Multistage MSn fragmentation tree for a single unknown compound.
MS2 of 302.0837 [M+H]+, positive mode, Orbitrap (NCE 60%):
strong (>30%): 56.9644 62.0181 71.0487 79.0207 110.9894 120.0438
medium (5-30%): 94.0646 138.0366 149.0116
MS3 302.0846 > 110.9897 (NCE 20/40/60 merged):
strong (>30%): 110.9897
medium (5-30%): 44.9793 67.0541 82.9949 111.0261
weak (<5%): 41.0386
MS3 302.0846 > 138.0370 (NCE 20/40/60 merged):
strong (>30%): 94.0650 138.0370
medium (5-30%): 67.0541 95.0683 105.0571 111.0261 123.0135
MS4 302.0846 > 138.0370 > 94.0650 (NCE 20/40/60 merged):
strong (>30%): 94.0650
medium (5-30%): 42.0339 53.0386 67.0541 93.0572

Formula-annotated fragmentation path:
C16H16NO3S+ -(C11H13NO2)-> C5H3OS+
1. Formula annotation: C16H15NO3S
2. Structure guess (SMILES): O=C(c1ccc(NC(=O)C2CCCO2)cc1)c1cccs1
